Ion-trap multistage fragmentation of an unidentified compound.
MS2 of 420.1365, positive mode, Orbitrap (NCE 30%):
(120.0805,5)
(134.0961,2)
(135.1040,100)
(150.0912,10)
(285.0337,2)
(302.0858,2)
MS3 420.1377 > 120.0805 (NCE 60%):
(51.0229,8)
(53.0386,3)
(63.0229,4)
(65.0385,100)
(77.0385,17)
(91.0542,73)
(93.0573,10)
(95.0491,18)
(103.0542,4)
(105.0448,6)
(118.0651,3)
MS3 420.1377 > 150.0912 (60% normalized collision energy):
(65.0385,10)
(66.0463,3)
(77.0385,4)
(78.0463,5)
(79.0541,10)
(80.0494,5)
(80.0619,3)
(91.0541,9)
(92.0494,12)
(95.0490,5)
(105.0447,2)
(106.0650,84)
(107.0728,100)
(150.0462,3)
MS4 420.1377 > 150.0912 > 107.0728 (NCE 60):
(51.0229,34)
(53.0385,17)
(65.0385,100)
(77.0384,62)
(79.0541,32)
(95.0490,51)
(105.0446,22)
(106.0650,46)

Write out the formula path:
C23H22N3O3S+ -(C15H12N2O3S)-> C8H10N+
ADDUCT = [M+H]+
FORMULA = C23H21N3O3S
NAME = N-(2-ETHYLPHENYL)-N-METHYL-2-(3-PHENYL-1,2,4-OXADIAZOL-5-YL)BENZENE-1-SULFONAMIDE
SMILES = c1cccc(CC)c1N(C)S(=O)(=O)c1ccccc1-c1nc(-c2ccccc2)no1
